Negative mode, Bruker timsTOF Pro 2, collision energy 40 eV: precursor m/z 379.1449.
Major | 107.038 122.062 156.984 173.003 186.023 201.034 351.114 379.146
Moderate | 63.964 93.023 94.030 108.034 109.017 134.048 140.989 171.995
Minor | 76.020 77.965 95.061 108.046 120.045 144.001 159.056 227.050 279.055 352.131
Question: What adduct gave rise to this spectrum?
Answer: [M-H]-
Question: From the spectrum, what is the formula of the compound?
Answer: C17H24N4O4S
Question: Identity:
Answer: 6-ethoxy-N-[(2R,3S)-2-(1-ethyl-1H-pyrazol-4-yl)oxan-3-yl]pyridine-3-sulfonamide
Question: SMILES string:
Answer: n1cc(S(=O)(=O)NC2CCCOC2c2cnn(CC)c2)ccc1OCC
